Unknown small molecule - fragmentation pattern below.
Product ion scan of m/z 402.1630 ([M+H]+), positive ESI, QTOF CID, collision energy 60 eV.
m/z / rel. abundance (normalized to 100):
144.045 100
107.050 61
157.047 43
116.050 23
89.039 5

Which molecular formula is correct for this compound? C21H21F2N3O3. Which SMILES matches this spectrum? CN(Cc1ccc(OC(F)F)cc1)C(=O)CCNC(=O)c1c[nH]c2ccccc12.
